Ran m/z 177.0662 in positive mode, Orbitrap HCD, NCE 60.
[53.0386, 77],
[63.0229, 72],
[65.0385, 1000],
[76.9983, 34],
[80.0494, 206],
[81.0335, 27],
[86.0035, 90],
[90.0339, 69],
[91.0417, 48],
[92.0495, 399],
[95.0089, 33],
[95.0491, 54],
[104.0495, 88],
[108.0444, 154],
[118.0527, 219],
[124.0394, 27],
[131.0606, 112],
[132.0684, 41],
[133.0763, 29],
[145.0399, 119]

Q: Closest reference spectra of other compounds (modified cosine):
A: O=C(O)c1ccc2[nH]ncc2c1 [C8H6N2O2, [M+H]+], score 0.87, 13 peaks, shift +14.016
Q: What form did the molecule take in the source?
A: [M+H]+
Q: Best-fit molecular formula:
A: C9H8N2O2
Q: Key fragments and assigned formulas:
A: 145.0399 C8H5N2O+, 132.0684 C8H8N2+, 131.0606 C8H7N2+, 118.0527 C7H6N2+
Q: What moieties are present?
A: carboxylic acid, benzene ring, pyrazole
Q: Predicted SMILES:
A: Cc1[nH]nc2ccc(C(=O)O)cc12
